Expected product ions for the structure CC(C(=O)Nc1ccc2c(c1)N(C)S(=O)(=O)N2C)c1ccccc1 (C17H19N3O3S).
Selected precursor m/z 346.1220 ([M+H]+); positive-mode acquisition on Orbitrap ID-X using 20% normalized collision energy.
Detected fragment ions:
high (>30%) | 346.1213 [C17H20N3O3S+]
mid (5-30%) | 105.0693 [C8H9+]	121.0754 [C7H9N2+]	150.1019 [C8H12N3+]	214.0637 [C8H12N3O2S+]	282.1599 [C17H20N3O+]
low (<5%) | 107.0599	151.0856	254.1408 [C16H18N2O+]	267.1357 [C16H17N3O+]	314.0963
